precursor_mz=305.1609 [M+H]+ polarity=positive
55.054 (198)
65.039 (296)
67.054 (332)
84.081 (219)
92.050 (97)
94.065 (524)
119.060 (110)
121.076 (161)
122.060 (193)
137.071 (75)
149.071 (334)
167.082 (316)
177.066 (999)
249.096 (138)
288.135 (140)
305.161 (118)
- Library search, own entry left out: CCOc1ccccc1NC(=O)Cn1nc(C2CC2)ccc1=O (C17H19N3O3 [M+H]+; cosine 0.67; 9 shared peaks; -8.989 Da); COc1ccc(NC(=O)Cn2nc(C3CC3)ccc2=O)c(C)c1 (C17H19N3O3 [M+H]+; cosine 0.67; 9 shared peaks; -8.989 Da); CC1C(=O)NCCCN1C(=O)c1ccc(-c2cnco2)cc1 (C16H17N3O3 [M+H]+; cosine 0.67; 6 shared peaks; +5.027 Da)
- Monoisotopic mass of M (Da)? 304.1535
- Formula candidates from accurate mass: C15H20N4O3 (+0.3 ppm), C12H24ClF3N2O (+2.3 ppm), C10H20F4N4O2 (+4.6 ppm), C14H24O7 (+4.7 ppm); 12 CHNOPSFCl formulas within 5 ppm
- Neutral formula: C15H20N4O3
- Structure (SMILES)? NC(=O)C1CCCCN1C(=O)Cn1cnc2c(c1=O)CCC2
- Instrument: Orbitrap ID-X, MSn scans merged into one pseudo-MS2
- Energy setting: stepped or merged NCE 15/20/40/60
